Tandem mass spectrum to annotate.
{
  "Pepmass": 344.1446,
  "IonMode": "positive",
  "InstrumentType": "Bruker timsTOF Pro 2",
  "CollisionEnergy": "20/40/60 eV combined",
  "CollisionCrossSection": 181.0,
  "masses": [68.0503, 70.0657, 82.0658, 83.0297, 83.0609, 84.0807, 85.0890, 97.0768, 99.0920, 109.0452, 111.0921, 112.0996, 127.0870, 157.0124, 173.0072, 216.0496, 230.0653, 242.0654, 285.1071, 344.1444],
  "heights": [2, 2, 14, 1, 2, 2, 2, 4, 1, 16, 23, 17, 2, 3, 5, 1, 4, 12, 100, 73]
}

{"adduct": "[M+H]+", "diagnostic_ions": "109.0452 = fluorobenzyl", "formula": "C15H22FN3O3S", "groups": "amide, tertiary amine, sulfonamide, benzene ring, aryl fluoride", "smiles": "CNC(=O)CN1CCCN(S(=O)(=O)c2cc(C)cc(F)c2)CC1", "name": "2-[4-(3-fluoro-5-methylbenzenesulfonyl)-1,4-diazepan-1-yl]-N-methylacetamide"}
